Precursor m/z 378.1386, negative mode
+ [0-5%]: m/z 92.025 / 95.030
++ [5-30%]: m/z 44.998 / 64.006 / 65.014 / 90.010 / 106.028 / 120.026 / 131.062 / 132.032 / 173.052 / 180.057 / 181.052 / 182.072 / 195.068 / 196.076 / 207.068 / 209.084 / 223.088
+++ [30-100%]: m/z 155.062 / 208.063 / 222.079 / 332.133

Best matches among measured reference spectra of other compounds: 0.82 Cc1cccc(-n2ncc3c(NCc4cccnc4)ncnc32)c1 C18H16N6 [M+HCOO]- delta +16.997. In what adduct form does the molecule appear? [M+HCOO]-. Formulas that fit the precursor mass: C8H19ClF3N9 (0.0 ppm), C18H21ClFN3 (-1.2 ppm), C9H24ClN5O6 (-3.3 ppm), C19H16FN5 (+4.3 ppm); 23 CHNOPSFCl formulas within 5 ppm. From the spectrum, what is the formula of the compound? C19H16FN5. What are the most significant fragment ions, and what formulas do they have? 332.133 C19H15FN5-; 222.079 C12H8N5-; 209.084 C12H9N4-; 208.063 C11H6N5-; 207.068 C12H7N4-; 195.068 C11H7N4-; 180.057 C11H6N3-; 132.032 C5H2N5-. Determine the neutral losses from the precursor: CH2O2 (formic acid from the adduct) to 332.133. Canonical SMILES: Cc1ccccc1-n1ncc2c(NCc3ccc(F)cc3)ncnc21. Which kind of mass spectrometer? Orbitrap ID-X. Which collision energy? NCE 60%.
